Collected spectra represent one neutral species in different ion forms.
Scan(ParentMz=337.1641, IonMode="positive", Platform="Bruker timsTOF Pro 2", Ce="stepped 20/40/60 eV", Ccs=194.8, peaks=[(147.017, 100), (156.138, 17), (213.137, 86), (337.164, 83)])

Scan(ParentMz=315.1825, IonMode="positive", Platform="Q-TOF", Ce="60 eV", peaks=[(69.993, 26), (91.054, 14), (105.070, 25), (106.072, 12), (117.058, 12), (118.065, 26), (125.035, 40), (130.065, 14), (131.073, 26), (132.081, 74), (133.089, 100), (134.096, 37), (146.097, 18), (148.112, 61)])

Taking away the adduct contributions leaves 314.1749 from 337.1641 as [M+Na]+, 314.1752 from 315.1825 as [M+H]+.
{"formula": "C17H22N4O2", "fragments": "from the [M+H]+ precursor, 148.112 C10H14N+, 133.089 C9H11N+, 132.081 C9H10N+, 131.073 C9H9N+, 125.035 C5H5N2O2+", "smiles": "Cc1c(C)cccc1N1CCN(C(=O)Nc2cc(C)on2)CC1"}
